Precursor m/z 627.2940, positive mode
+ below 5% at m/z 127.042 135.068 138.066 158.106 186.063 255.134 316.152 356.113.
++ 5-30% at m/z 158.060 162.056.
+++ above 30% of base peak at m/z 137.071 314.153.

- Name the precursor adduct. [2M+H]+
- State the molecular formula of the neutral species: C17H19N3O3
- Compute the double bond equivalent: 10
- SMILES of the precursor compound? Cc1nn(C)c(C)c1C(=O)N1CC(CC(=O)O)c2ccccc21
- Which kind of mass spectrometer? Bruker timsTOF Pro 2
- CE: 60 eV
- CCS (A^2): 237.8
